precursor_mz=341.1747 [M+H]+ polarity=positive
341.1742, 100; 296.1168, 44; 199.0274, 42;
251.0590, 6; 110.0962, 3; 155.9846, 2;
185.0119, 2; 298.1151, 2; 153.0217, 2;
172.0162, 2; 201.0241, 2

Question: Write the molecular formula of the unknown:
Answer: C16H25ClN4O2
Question: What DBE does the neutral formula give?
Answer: 6
Question: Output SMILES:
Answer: CN(C)CC1CN(c2ncc(C(=O)O)cc2Cl)CC1CN(C)C
Question: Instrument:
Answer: Bruker timsTOF Pro 2
Question: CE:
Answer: stepped 20/40/60 eV
Question: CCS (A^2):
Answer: 187.1
